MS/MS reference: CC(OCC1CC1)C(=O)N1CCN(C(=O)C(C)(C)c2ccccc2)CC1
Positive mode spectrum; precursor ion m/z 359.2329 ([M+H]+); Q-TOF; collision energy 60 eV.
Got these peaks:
<pre>
> 91.0544(100)
> 119.0860(45) "C9H11+"
> 87.0917(9) "C4H11N2+"
> 79.0544(4) "C6H7+"
> 117.0702(2) "C9H9+"
> 131.0857(2) "C10H11+"
</pre>
